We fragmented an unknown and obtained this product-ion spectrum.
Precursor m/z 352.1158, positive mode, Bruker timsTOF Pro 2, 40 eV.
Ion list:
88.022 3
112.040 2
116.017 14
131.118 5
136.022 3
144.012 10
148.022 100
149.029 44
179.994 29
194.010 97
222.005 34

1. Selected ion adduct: [M+H]+
2. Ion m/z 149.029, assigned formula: C8H7NS+
3. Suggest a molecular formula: C16H21N3O2S2
4. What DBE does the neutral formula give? 8
5. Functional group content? amide, thioether, benzene ring, thiazole
6. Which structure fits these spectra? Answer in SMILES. CC(C)NC(=O)CN(C)C(=O)CSCc1nc2ccccc2s1
